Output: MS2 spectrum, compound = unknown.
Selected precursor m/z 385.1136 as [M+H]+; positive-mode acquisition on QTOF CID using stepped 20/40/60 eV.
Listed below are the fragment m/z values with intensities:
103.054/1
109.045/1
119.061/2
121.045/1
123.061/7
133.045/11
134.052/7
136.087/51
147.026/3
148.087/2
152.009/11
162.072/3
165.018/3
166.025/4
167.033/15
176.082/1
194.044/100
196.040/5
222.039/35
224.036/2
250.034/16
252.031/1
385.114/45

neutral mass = 384.1056
precursor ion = C19H18FN4O2S+
fragments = 222.039 C11H9FNOS+, 194.044 C10H9FNS+, 136.087 C7H10N3+
formula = C19H17FN4O2S
groups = amide; benzene ring; thiazole; aryl fluoride
smiles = Cc1sc(=O)n(CC(=O)Nc2ccc(C3CC3)nn2)c1-c1ccc(F)cc1
